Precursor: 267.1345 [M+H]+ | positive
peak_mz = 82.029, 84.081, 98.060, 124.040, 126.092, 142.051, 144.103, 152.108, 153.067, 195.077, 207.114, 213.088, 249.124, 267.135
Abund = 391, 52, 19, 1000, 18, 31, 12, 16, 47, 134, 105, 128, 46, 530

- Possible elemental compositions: C13H18N2O4 (+2.1 ppm), C16H17F3 (-3.8 ppm), C12H21F2O2P (+9.4 ppm); 17 CHNOPSFCl formulas within 10 ppm
- Anyone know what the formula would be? C13H18N2O4
- For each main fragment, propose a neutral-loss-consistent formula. 249.124 C13H17N2O3+, 213.088 C9H13N2O4+, 207.114 C11H15N2O2+, 195.077 C9H11N2O3+, 153.067 C7H9N2O2+, 124.040 C6H6NO2+, 84.081 C5H10N+, 82.029 C4H4NO+
- What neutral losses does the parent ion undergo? H2O (water) to 249.124, C2H4O2 (acetic acid) to 207.114
- Structure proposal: Cc1noc(C)c1C(=O)N(CCC(=O)O)CC1CC1
- What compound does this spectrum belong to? 3-[N-(cyclopropylmethyl)-1-(3,5-dimethyl-1,2-oxazol-4-yl)formamido]propanoic acid
- Which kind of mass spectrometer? Bruker timsTOF Pro 2
- Collision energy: 20/40/60 eV combined
- CCS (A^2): 158.3
